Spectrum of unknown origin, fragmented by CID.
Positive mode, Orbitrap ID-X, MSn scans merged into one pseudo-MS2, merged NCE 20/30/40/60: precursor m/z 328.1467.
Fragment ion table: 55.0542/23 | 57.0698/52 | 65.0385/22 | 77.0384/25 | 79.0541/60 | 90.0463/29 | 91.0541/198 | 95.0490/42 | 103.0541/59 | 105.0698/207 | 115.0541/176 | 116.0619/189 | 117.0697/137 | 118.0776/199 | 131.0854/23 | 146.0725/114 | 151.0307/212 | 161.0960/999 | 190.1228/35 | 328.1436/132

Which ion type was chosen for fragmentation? [M+H-H2O]+
Identify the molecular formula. C20H24ClNO2
Identify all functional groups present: amide, alcohol, benzene ring, aryl chloride
Propose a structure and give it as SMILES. O=C(NCCC(O)c1cccc(Cl)c1)c1ccc(C(C)(C)C)cc1
What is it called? 4-tert-butyl-N-[3-(3-chlorophenyl)-3-hydroxypropyl]benzamide
